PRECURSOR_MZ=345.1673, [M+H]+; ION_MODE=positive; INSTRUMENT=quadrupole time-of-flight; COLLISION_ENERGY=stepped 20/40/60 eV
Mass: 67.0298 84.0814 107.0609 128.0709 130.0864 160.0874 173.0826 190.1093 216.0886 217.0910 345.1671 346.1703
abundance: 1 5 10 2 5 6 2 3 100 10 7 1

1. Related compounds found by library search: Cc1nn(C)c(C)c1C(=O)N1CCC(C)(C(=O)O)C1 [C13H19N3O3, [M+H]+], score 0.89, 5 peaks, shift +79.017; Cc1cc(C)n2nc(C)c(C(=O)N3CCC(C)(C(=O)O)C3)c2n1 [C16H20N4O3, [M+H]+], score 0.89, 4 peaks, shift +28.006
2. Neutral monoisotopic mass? 344.1597
3. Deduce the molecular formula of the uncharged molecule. C16H20N6O3
4. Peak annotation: 216.0886 C10H10N5O+; 190.1093 C9H12N5+; 130.0864 C6H12NO2+; 107.0609 C6H7N2+; 84.0814 C5H10N+
5. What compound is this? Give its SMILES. Cc1cc(C)nc(-n2nccc2NC(=O)N2CCC(C)(C(=O)O)C2)n1
